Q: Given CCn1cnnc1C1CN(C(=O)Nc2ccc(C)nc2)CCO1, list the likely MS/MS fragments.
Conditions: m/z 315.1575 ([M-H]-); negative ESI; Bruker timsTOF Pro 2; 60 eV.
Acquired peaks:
- +++, over 30%: 82.042, 107.062, 123.067
- ++, 5 to 30%: 81.033, 84.046, 107.037, 108.044, 153.078
Ion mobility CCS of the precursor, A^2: 177.9
